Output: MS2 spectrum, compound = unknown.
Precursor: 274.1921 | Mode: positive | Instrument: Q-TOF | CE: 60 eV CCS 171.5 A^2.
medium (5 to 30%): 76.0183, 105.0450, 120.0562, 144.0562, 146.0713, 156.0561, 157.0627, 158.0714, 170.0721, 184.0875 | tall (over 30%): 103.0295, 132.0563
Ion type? [M+H]+
Computed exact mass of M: 273.1841
Precursor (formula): C16H24N3O+
Give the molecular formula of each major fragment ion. 158.0714 C9H8N3+; 156.0561 C9H6N3+; 144.0562 C8H6N3+; 132.0563 C7H6N3+; 120.0562 C6H6N3+; 105.0450 C6H5N2+; 103.0295 C6H3N2+; 76.0183 C5H2N+
What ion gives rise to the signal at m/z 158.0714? C9H8N3+
What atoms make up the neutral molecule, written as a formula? C16H23N3O
RDB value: 7
Putative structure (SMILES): c1(C#N)ccc(N2CCC(C(C)(C)C)CC2CO)nc1
